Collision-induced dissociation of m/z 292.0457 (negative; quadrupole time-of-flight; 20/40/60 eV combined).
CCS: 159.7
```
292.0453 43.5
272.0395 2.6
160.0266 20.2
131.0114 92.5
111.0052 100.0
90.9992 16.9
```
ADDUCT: [M-H]-
FORMULA: C12H6F3N5O
FRAGMENTS: 160.0266 C6H2N5O-; 131.0114 C6H2F3-; 111.0052 C6HF2-; 90.9992 C6F-
SMILES: O=C(Nc1ccnc2ncnn12)c1c(F)cc(F)cc1F
